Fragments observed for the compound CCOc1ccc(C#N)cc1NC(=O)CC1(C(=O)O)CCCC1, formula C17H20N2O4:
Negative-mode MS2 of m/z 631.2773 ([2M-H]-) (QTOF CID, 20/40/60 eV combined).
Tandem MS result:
<peaks>
132.033|41 = C7H4N2O-;
133.039|43 = C7H5N2O-;
134.047|8;
153.056|25 = C8H9O3-;
161.071|18 = C9H9N2O-;
161.081|6;
315.136|100 = C17H19N2O4-
</peaks>
